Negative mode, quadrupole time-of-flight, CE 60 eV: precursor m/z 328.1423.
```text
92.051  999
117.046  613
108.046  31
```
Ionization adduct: [M-H]-. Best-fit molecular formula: C16H19N5O3. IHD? 10. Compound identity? N-[(4-carbamoyloxan-4-yl)methyl]-2-phenyl-2H-1,2,3-triazole-4-carboxamide. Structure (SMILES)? NC(=O)C1(CNC(=O)c2cnn(-c3ccccc3)n2)CCOCC1.
